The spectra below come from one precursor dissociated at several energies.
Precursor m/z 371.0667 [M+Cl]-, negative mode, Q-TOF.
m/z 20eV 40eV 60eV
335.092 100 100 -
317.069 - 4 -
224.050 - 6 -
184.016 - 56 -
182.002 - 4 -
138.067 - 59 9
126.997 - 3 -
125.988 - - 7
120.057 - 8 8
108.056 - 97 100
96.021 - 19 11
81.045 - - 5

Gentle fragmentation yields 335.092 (C15H16ClN4O3-) as the main ion, while stronger fragmentation makes 108.056 (C5H6N3-) the main ion.
Anyone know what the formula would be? C15H17ClN4O3
Candidate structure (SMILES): COc1ccc(C(=O)NCC2CCOC2c2ncn[nH]2)cc1Cl
Library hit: 3-chloro-4-methoxy-N-{[(2S,3S)-2-(1H-1,2,4-triazol-5-yl)oxolan-3-yl]methyl}benzamide
